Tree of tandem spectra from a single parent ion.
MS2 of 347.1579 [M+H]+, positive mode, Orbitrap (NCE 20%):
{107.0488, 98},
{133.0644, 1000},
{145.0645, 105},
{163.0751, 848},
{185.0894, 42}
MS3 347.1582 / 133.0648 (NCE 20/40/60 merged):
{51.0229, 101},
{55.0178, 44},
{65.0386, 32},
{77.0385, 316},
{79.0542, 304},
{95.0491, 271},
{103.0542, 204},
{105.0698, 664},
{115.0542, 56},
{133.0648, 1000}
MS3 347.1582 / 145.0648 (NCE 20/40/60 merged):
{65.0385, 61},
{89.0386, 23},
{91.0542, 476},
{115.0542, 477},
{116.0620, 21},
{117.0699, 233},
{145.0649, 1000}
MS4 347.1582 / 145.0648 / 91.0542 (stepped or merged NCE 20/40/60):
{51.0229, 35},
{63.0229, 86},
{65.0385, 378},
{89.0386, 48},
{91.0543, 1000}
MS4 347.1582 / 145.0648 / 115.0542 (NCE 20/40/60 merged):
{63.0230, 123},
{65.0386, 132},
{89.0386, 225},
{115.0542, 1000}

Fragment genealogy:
C16H22F3N2O3+, minus C7H13F3N2O2 gives C9H9O+
C16H22F3N2O3+, minus C6H13F3N2O2 gives C10H9O+, minus C3H2O gives C7H7+
C16H22F3N2O3+, minus C6H13F3N2O2 gives C10H9O+, minus CH2O gives C9H7+
formula: C16H21F3N2O3
smiles: O1CC(CO)C(NC(=O)NC(C(C)C)C(F)(F)F)c2ccccc21
